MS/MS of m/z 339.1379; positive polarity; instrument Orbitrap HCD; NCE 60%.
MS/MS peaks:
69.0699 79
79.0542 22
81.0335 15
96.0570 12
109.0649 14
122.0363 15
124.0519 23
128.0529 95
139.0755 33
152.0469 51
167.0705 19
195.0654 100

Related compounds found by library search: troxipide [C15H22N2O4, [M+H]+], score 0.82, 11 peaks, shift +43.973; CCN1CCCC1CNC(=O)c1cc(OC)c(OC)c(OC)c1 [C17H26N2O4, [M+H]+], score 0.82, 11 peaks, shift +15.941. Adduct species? [M+H]+. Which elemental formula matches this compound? C16H22N2O4S. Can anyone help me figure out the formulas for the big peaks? 195.0654 C10H11O4+; 128.0529 C6H10NS+; 69.0699 C5H9+. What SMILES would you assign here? COc1cc(C(=O)NC(=S)N2CCCCC2)cc(OC)c1OC.
